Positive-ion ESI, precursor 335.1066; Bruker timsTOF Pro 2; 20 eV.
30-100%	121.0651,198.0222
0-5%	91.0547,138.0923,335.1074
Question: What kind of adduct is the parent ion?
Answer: [M+H]+
Question: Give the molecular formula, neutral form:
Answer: C16H18N2O4S
Question: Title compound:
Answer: N-[(3-methoxyphenyl)methyl]-2-(pyridine-2-sulfonyl)propanamide
Question: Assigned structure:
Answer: COc1cccc(CNC(=O)C(C)S(=O)(=O)c2ccccn2)c1
